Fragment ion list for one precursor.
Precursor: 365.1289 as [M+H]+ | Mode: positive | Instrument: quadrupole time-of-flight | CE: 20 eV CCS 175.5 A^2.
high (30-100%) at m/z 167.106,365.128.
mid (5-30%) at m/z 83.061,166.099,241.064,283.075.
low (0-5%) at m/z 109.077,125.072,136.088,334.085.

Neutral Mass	364.1205
Precursor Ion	C16H21N4O4S+
Formula	C16H20N4O4S
Rdbe	9
Name	N-methyl-4-{[2-(1-methyl-1H-pyrazol-4-yl)morpholin-4-yl]sulfonyl}benzamide
Smiles	CNC(=O)c1ccc(S(=O)(=O)N2CCOC(c3cnn(C)c3)C2)cc1
